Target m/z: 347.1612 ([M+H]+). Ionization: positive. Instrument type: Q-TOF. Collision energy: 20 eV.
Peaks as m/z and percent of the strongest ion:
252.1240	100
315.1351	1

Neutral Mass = 346.1529
Formula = C18H22N2O5
Fragments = 252.1240 C13H18NO4+
Groups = amide; methoxy; pyridine; pyrrolidine; furan
Smiles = C1C(OC)CN(C(=O)c2ccc(COC)o2)C1COc1cccnc1
